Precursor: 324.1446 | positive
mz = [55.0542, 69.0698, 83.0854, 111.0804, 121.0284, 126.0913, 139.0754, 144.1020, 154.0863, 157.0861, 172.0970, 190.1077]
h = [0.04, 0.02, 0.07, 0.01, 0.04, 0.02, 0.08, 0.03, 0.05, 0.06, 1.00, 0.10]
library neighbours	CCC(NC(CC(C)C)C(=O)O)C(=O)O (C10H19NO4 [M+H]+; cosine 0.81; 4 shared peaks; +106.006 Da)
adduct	[M+H]+
candidate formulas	C12H18ClN9 (-0.1 ppm), C9H21N7O4S (-0.8 ppm), C14H21ClF3N3 (-0.9 ppm), C12H17F4N5O (+1.2 ppm), C16H21NO6 (+1.3 ppm); 18 CHNOPSFCl formulas within 5 ppm
formula	C16H21NO6
fragments	190.1077 C8H16NO4+, 172.0970 C8H14NO3+, 139.0754 C8H11O2+
groups	ester, amide, methoxy, benzene ring
name	Remetinostat
smiles	ONC(=O)CCCCCCC(=O)Oc1ccc(C(=O)OC)cc1
instrument	Orbitrap ID-X
collision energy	15% (normalized)
